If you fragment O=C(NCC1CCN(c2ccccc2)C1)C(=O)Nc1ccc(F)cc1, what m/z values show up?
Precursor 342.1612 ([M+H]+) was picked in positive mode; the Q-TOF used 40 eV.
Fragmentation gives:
(77.040 3.7), (104.050 6.9), (106.066 43.1), (110.041 6.6), (112.057 6.5), (118.066 6.5), (130.066 3.2), (131.073 2.8), (132.081 15.9), (138.035 4.4), (144.081 3.2), (145.089 6.1), (146.097 12.9), (158.097 89.7), (160.113 48.8), (201.103 2.7), (203.119 100.0), (342.163 2.6)
Ion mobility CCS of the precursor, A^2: 186.4
